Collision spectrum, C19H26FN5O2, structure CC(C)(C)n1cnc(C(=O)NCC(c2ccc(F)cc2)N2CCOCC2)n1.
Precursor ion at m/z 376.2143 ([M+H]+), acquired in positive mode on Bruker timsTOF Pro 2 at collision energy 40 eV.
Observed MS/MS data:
strong (>30%): 233.0840 [C11H10FN4O+]
medium (5-30%): 96.0198 138.0725 [C8H9FN+] 164.0517 [C9H7FNO+] 215.0737 [C11H8FN4+]
weak (<5%): 121.0458 [C8H6F+] 136.0566 [C8H7FN+] 190.0787
Ion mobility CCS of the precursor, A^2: 195.8
